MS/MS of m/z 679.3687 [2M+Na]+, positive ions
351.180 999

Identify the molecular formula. C18H24N4O2
Major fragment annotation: 351.180 C18H24N4NaO2+
Instrument: Bruker timsTOF Pro 2
Which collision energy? 20/40/60 eV combined
CCS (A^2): 265.7
